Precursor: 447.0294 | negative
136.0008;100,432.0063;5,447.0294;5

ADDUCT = [M-H]-
NEUTRAL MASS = 448.0374
FORMULA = C17H15F3N2O5S2
SMILES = COc1ccc(NS(=O)(=O)c2cc(-c3cc(C(F)(F)F)on3)sc2C)cc1OC
INSTRUMENT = Orbitrap ID-X
COLLISION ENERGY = NCE 30%
